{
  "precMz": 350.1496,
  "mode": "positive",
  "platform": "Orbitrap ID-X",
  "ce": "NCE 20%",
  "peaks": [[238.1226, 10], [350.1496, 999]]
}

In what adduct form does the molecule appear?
[M+H]+
Parent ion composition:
C20H20N3O3+
Q: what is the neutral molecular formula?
C20H19N3O3
Best-matching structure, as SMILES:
O=C(O)C1CCOC1c1cncc(-c2cccc(Cn3cccn3)c2)c1
Compound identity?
rac-(2R,3R)-2-(5-{3-[(1H-pyrazol-1-yl)methyl]phenyl}pyridin-3-yl)oxolane-3-carboxylic acid
